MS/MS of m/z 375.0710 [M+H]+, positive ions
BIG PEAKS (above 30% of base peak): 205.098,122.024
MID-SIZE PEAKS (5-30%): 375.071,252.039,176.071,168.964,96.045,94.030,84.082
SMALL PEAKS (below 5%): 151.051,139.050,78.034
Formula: C18H19BrN2O2
Fragments: 205.098 C11H13N2O2+; 122.024 C6H4NO2+; 84.082 C5H10N+
Name: 4-{2-[(3-bromophenyl)methyl]piperidine-1-carbonyl}-1,2-dihydropyridin-2-one
Smiles: O=C(c1cc[nH]c(=O)c1)N1CCCCC1Cc1cccc(Br)c1
Instrument: Bruker timsTOF Pro 2
Collision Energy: 40 eV
Ccs: 174.2
